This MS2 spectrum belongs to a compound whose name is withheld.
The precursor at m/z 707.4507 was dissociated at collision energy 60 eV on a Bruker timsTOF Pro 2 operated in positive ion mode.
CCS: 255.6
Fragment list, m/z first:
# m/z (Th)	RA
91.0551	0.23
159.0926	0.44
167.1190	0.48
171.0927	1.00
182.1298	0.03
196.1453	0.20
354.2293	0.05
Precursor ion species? [2M+H]+. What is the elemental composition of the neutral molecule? C20H27N5O. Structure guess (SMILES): CN1CCC2(CCN(C(=O)NCc3cnn(Cc4ccccc4)c3)C2)C1.
